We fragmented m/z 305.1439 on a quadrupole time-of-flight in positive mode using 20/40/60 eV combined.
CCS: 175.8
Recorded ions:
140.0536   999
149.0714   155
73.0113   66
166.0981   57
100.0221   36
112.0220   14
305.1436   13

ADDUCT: [M+H]+
NEUTRAL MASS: 304.1358
FORMULA: C15H20N4OS
PRECURSOR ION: C15H21N4OS+
FRAGMENTS: 166.0981 C8H12N3O+, 149.0714 C8H9N2O+, 140.0536 C7H10NS+, 100.0221 C4H6NS+
SMILES: Cc1cnc(C(C)(C)NC(=O)c2cc3n(n2)CCCC3)s1
